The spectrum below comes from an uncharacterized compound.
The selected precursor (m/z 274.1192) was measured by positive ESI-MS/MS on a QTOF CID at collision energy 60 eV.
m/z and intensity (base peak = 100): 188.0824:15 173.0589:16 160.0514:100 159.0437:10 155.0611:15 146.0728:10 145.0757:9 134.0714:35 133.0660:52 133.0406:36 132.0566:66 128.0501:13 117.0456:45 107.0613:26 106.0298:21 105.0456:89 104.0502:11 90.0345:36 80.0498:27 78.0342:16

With [M+H]+ as the ion type, we get M = 274.1192 - 1.0073 = 273.1119.
10 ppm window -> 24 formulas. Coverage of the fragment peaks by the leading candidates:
C14H15N3O3 +2.1 ppm, 100%
C12H17F2N3S +2.9 ppm, 57%
C9H16ClN7O +5.3 ppm, 50%
C8H16N7O2P +5.9 ppm, 81%
C12H12FN7 -6.9 ppm, 83%
Since C14H15N3O3 explains more fragment intensity than any rival, it was chosen (+2.1 ppm, RDBE 9).
Key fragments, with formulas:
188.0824 C10H10N3O+, loss of C4H6O2
160.0514 C8H6N3O+, loss of C6H10O2
146.0728 C8H8N3+, loss of C6H8O3
145.0757 C9H9N2+, loss of C5H7NO3
134.0714 C7H8N3+, loss of C7H8O3
132.0566 C7H6N3+, loss of C7H10O3
128.0501 C9H6N+, loss of C5H10N2O3
117.0456 C7H5N2+, loss of C7H11NO3
78.0342 C5H4N+, loss of C9H12N2O3
Substructures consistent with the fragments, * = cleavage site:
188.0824 *C(=O)Nc1ccc2cn(CC)nc2c1
160.0514 *C(=O)Nc1ccc2cn(*)nc2c1
146.0728 *Cn1cc2ccc(N*)cc2n1
145.0757 *c1ccc2cn(CC)nc2c1
Confirmed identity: 1-[(2-ethyl-2H-indazol-6-yl)carbamoyl]cyclopropane-1-carboxylic acid, C14H15N3O3, CCn1cc2ccc(NC(=O)C3(C(=O)O)CC3)cc2n1
